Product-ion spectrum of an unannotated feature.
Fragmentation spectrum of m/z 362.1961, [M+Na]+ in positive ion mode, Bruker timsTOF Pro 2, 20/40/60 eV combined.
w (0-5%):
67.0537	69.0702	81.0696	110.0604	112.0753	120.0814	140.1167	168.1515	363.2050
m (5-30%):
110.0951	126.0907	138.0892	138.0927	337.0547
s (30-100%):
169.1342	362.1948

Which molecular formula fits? C19H25N5O. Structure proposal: O=C(CN1CCCC1Cn1cncn1)NC1CCCc2ccccc21. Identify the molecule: N-(1,2,3,4-tetrahydronaphthalen-1-yl)-2-{2-[(1H-1,2,4-triazol-1-yl)methyl]pyrrolidin-1-yl}acetamide.
